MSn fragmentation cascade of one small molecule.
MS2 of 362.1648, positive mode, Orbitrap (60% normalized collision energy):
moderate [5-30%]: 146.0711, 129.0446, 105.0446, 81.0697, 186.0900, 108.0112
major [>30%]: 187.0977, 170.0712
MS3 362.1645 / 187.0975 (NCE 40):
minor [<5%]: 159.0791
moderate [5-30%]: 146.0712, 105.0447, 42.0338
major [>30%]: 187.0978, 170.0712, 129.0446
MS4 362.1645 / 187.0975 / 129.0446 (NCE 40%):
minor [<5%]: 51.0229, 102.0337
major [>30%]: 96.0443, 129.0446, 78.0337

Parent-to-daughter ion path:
C17H24N5O2S+, minus C7H13NO2S gives C10H11N4+, minus C2H6N2 gives C8H5N2+
1. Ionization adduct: [M+H]+
2. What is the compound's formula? C17H23N5O2S
3. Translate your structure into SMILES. Cc1nc(NC2CCCC2CNS(C)(=O)=O)cc(-c2ccccn2)n1
